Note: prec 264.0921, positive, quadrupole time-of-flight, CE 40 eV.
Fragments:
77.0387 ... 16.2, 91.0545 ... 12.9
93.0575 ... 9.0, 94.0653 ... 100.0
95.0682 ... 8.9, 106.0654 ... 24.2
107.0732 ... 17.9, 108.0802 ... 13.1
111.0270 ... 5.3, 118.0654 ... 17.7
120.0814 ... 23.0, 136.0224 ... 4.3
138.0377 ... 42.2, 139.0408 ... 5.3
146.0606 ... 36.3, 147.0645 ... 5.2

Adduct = [M+H]+
Neutral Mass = 263.0841
Precursor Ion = C11H14N5OS+
Fragments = 146.0606 C9H8NO+, 138.0377 C7H8NS+, 94.0653 C6H8N+
Diagnostic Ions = 77.0387 = phenyl
Formula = C11H13N5OS
Rdbe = 8
Groups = amide; thioether; benzene ring
Smiles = Cc1ccccc1NC(=O)CSc1nnnn1C
